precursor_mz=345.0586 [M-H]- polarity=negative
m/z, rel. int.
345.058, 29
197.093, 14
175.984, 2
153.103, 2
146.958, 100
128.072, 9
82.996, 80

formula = C13H18N2O5S2
fragments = 197.093 C9H13N2O3-; 146.958 C4H3O2S2-; 128.072 C6H10NO2-; 82.996 C4H3S-
smiles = CN(CC(=O)NC1(C(=O)O)CCCC1)S(=O)(=O)c1cccs1
name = 1-[2-(N-methylthiophene-2-sulfonamido)acetamido]cyclopentane-1-carboxylic acid
instrument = Bruker timsTOF Pro 2
collision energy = 20/40/60 eV combined
ccs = 172.5
